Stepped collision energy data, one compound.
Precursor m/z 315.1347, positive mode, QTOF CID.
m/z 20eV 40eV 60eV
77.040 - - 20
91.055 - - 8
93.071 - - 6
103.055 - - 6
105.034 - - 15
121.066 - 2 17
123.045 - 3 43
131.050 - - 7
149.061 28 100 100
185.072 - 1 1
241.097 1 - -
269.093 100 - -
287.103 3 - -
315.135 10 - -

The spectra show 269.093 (C15H13N2O3+) as the strongest signal at low energy, with 149.061 (C9H9O2+) taking its place at high energy.
Adduct	[M+H]+
Fragments	269.093 C15H13N2O3+; 149.061 C9H9O2+; 123.045 C7H7O2+; 121.066 C8H9O+; 105.034 C7H5O+; 77.040 C6H5+
Formula	C17H18N2O4
Smiles	CCOC(=O)c1ccc(NCc2ccc3c(c2)OCCO3)cn1
